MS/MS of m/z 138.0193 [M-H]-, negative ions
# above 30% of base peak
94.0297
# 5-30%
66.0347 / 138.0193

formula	C6H5NO3
neutral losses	CO2 (carbon dioxide) to 94.0297
class	Pyridinecarboxylic acids and derivatives
np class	Amino acids and Peptides > Small peptides
smiles	O=C(O)c1ncccc1O
name	3-HYDROXYPICOLINIC ACID
reported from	Streptomyces virginiae, Aloe africana
instrument	Orbitrap ID-X, MSn scans merged into one pseudo-MS2
collision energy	merged NCE 20/30/40/60
